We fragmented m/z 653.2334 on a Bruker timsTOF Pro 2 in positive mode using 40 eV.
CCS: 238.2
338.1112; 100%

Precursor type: [2M+Na]+. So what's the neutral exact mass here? 315.1219. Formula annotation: C16H17N3O4.
